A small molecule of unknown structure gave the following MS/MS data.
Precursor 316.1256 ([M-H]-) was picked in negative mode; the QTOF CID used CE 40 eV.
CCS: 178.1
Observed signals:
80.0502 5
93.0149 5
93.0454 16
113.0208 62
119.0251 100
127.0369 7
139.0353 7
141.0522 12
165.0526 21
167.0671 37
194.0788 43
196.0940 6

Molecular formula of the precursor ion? C17H16F2N3O-. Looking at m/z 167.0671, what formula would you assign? C10H9F2-. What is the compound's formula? C17H17F2N3O. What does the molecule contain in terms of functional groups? urea; benzene ring; pyridine; piperidine; aryl fluoride. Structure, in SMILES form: O=C(Nc1cccnc1)N1CCC(c2ccc(F)c(F)c2)CC1. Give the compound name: 4-(3,4-difluorophenyl)-N-(pyridin-3-yl)piperidine-1-carboxamide.
